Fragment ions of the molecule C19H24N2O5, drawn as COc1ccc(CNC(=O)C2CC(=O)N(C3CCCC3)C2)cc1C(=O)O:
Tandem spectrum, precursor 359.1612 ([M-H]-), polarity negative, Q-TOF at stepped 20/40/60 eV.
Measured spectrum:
+++ 30-100%:
315.1711 [C18H23N2O3-] 195.1125 [C10H15N2O2-] 188.0726 [C11H10NO2-] 119.0503 [C8H7O-] 98.0229 [C4H4NO2-]
++ 5-30%:
359.1609 [C19H23N2O5-] 315.1585 313.1737 286.1642 285.1651 218.0825 [C12H12NO3-] 217.0929 180.1019 [C10H14NO2-] 178.0864 [C10H12NO2-]
+ 0-5%:
297.1572
CCS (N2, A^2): 195.9
